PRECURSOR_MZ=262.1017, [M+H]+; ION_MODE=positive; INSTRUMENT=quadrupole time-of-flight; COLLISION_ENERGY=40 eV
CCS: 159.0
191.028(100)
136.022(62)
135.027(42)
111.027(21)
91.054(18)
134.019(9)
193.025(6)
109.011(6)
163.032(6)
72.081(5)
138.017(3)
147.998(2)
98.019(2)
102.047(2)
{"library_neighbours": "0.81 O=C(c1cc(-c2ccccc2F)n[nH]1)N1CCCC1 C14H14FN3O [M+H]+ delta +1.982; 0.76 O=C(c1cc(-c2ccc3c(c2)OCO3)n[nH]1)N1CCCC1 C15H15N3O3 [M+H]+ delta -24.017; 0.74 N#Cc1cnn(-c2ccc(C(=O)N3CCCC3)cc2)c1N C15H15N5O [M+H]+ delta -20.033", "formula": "C13H15N3OS", "fragments": "191.028 C9H7N2OS+, 163.032 C8H7N2S+, 72.081 C4H10N+", "name": "5-(5-methylthiophen-2-yl)-3-(pyrrolidine-1-carbonyl)-1H-pyrazole", "smiles": "Cc1ccc(-c2cc(C(=O)N3CCCC3)n[nH]2)s1"}
